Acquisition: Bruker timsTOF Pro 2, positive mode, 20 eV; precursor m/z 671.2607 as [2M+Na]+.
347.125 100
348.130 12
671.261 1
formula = C15H21ClN4O2
